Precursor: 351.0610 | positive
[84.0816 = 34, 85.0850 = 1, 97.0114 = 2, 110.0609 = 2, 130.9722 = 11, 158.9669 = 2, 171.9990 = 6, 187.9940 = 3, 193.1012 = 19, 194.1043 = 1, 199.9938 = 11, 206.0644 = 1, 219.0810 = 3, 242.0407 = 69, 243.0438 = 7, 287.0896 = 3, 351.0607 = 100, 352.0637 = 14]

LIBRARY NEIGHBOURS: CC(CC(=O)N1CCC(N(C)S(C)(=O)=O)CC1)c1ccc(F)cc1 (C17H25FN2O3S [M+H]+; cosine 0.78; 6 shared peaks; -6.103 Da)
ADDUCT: [M+H]+
NEUTRAL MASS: 350.0526
CANDIDATE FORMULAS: C13H19ClN2O3S2 (+3.3 ppm), C12H11F4N4O2P (-5.3 ppm), C13H16F2N2O3S2 (-9.5 ppm); 134 CHNOPSFCl formulas within 10 ppm
FORMULA: C13H19ClN2O3S2
SMILES: CCS(=O)(=O)NC1CCN(C(=O)Cc2ccc(Cl)s2)CC1
NAME: N-{1-[2-(5-chlorothiophen-2-yl)acetyl]piperidin-4-yl}ethane-1-sulfonamide
INSTRUMENT: Bruker timsTOF Pro 2
COLLISION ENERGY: 20 eV
CCS: 176.8
